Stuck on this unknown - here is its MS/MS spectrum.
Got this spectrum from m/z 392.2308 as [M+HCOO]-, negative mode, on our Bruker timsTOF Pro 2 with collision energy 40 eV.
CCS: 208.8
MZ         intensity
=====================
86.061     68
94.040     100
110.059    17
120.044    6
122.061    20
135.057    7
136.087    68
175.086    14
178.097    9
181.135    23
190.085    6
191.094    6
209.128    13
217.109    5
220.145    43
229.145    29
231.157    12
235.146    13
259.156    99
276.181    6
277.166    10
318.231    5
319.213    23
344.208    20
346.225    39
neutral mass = 347.2321
precursor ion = C19H30N5O4-
fragments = 259.156 C14H19N4O-; 220.145 C12H18N3O-; 136.087 C7H10N3-; 94.040 C4H4N3-; 86.061 C4H8NO-
formula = C18H29N5O2
rdbe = 7
groups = amide; aniline nitrogen; piperidine
smiles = CC(C)Nc1nnccc1C(=O)N1CCCC(CNC(=O)C(C)C)C1
